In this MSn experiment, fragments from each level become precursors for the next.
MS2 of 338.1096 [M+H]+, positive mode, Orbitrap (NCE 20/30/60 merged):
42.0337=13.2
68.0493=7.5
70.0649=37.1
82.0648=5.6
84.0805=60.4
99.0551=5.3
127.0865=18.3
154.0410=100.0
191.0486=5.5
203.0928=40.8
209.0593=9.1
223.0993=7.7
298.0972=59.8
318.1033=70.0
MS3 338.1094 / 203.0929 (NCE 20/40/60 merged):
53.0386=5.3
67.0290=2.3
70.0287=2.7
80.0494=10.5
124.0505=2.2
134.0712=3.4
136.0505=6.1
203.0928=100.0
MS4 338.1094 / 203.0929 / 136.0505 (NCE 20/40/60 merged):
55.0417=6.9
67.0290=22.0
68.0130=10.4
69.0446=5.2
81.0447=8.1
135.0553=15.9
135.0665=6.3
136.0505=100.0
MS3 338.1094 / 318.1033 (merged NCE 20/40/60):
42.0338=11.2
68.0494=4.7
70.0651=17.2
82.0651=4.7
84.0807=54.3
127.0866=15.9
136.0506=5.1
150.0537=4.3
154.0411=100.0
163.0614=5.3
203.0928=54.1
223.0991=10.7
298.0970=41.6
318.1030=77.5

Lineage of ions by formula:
C11H18F2N5O3S+, minus CH7F2NO2S gives C10H11N4O+, minus C4H5N gives C6H6N3O+
C11H18F2N5O3S+, minus FH gives C11H17FN5O3S+
- Proposed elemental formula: C11H17F2N5O3S
- Structure, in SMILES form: CNS(=O)(=O)C1CCN(C(=O)Nc2cnn(C)c2C(F)F)C1
- Can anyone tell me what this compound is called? N-[5-(difluoromethyl)-1-methyl-1H-pyrazol-4-yl]-3-(methylsulfamoyl)pyrrolidine-1-carboxamide
